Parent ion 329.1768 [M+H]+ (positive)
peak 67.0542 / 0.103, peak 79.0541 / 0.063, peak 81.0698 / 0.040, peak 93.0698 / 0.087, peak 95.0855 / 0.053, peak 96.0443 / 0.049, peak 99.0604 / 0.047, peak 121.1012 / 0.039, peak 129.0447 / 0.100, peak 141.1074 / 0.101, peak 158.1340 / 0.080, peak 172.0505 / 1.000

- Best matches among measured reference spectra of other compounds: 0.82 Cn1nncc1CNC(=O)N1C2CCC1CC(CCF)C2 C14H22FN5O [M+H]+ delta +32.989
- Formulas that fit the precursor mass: C18H21FN4O (-1.3 ppm), C20H25ClN2 (-3.4 ppm), C11H18F2N10 (+3.4 ppm), C15H27F3O2S (+3.5 ppm); 20 CHNOPSFCl formulas within 5 ppm
- Give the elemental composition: C18H21FN4O
- Which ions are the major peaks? 172.0505 C9H6N3O+; 141.1074 C9H14F+; 67.0542 C5H7+
- Unsaturation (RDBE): 10
- Any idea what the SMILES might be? O=C(Nc1cc2ccccc2nn1)N1C2CCC1CC(CCF)C2
- Instrument: Orbitrap ID-X
- CE: NCE 60
